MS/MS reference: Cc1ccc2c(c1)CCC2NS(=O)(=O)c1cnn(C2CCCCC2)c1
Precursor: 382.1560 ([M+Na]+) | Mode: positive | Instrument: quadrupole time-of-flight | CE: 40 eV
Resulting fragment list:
m/z	int
91.0495	0.028
91.0539	0.153
115.0554	0.044
129.0715	0.059
130.0776	0.035
131.0863	1.000
132.0847	0.033
252.0768	0.024
315.1353	0.031
CCS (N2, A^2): 197.4
